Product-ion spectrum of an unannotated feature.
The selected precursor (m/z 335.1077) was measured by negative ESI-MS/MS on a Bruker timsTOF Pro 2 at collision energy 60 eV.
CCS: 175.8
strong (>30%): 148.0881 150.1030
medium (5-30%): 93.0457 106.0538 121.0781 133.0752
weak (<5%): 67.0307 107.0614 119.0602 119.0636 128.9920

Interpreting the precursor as [M-H]- gives M = 335.1077 + 1.0073, i.e. 336.1150 Da.
Accurate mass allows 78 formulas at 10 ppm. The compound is C16H18ClFN4O (-1.0 ppm, 9 rings plus double bonds).
My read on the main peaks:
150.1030 C8H12N3-, loss of C8H5ClFNO
148.0881 C8H10N3-, loss of C8H7ClFNO
133.0752 C8H9N2-, loss of C8H8ClFN2O
106.0538 C6H6N2-, loss of C10H11ClFN2O
93.0457 C5H5N2-, loss of C11H12ClFN2O
Fragment-to-structure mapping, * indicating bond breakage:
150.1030 *N1CCC(c2ccn[nH]2)CC1
148.0881 *N1CCC(c2ccn[nH]2)CC1
133.0752 *CCC(CC*)c1ccn[nH]1
Compound: c1c(Cl)ccc(CNC(=O)N2CCC(c3ccn[nH]3)CC2)c1F; Formula: C16H18ClFN4O
